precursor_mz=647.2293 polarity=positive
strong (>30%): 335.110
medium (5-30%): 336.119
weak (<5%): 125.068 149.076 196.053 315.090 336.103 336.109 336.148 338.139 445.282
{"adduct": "[2M+Na]+", "neutral_mass": "312.1198", "formula": "C14H15F3N4O", "rdbe": "8", "groups": "amide, benzene ring, trifluoromethyl", "smiles": "Cc1nnc(CNC(=O)Cc2cccc(C(F)(F)F)c2)n1C", "instrument": "Bruker timsTOF Pro 2", "collision_energy": "60 eV", "ccs": "234.0"}
